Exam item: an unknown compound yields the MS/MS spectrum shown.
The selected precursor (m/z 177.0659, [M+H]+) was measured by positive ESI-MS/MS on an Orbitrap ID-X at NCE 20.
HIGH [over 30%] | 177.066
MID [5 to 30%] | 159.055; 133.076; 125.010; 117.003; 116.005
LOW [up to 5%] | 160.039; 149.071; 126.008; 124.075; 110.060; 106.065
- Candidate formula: C9H8N2O2
- Elucidated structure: Cc1cccn2ncc(C(=O)O)c12
- Title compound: 4-Methylpyrazolo[1,5-a]pyridine-3-carboxylic acid
